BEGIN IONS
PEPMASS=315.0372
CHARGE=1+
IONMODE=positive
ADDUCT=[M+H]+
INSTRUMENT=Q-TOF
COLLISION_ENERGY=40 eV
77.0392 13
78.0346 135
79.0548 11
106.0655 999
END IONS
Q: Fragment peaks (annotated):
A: 106.0655 C7H8N+
Q: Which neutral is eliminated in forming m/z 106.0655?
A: C6H5ClFNO2S
Q: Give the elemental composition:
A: C13H12ClFN2O2S
Q: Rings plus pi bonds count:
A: 8
Q: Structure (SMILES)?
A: CC(NS(=O)(=O)c1cccc(Cl)c1F)c1ccccn1
Q: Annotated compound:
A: 3-chloro-2-fluoro-N-[1-(pyridin-2-yl)ethyl]benzene-1-sulfonamide
